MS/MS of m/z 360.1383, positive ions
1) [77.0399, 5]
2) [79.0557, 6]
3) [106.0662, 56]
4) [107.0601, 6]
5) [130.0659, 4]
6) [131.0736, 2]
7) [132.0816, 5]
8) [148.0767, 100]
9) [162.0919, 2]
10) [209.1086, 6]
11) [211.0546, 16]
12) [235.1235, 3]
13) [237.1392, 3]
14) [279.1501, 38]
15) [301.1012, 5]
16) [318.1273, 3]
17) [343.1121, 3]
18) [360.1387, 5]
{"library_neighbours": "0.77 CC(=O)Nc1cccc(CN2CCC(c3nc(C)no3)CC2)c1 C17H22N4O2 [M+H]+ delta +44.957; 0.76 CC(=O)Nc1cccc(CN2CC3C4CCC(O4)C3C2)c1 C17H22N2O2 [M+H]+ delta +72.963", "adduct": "[M+H]+", "formula": "C18H21N3O3S", "diagnostic_ions": "77.0399 = phenyl", "smiles": "N1(Cc2cccc(NC(C)=O)c2)CCCc2ccc(S(N)(=O)=O)cc21", "instrument": "Bruker timsTOF Pro 2", "collision_energy": "20/40/60 eV combined", "ccs": "181.8"}
